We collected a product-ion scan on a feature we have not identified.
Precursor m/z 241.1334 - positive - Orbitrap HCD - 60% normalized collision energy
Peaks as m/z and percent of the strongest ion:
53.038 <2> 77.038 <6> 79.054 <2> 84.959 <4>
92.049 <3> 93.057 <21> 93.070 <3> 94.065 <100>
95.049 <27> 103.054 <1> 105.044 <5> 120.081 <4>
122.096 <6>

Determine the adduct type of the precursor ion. [M+H]+. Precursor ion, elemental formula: C15H17N2O+. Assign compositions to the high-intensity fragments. 94.065 C6H8N+; 93.057 C6H7N+; 77.038 C6H5+. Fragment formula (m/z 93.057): C6H7N+. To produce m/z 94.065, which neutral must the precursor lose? C9H9NO. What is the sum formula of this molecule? C15H16N2O. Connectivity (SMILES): CCc1ccc(NC(=O)Nc2ccccc2)cc1. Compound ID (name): INH14.
